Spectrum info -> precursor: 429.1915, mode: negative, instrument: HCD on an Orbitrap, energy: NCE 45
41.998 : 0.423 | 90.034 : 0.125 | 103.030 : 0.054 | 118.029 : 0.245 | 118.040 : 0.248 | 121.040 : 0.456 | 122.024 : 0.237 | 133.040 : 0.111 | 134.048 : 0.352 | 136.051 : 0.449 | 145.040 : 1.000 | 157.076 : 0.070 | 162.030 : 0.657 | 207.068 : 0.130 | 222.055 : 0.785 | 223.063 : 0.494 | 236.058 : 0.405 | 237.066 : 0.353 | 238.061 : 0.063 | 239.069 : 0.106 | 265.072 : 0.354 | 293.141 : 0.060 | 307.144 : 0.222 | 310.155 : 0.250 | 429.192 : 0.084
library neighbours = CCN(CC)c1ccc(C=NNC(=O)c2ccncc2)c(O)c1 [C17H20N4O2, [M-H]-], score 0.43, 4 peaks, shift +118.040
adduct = [M-H]-
formula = C25H26N4O3
fragments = 265.072 C14H9N4O2-, 236.058 C14H8N2O2-, 222.055 C14H8NO2-, 162.030 C7H4N3O2-, 145.040 C8H5N2O-, 136.051 C6H6N3O-, 121.040 C6H5N2O-, 41.998 CNO-
rdbe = 15
smiles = c1cnccc1C(=O)NN1C(=O)c2ccccc2NC1c1ccc(OCCCCC)cc1
